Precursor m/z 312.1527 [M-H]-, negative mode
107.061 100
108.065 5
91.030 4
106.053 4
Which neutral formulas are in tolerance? C18H20FN3O (+3.0 ppm), C13H20F5N3 (+7.1 ppm), C14H29Cl2NO2 (+7.8 ppm), C17H28ClNS (-10.0 ppm); 28 CHNOPSFCl formulas within 10 ppm. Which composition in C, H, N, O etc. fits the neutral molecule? C18H20FN3O. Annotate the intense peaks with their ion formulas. 107.061 C6H7N2-, 106.053 C6H6N2-, 91.030 C5H3N2-. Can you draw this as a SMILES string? Cc1cnccc1NC(=O)NC1(c2ccc(F)cc2)CCCC1. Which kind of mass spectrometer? Bruker timsTOF Pro 2. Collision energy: 60 eV. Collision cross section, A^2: 186.7.
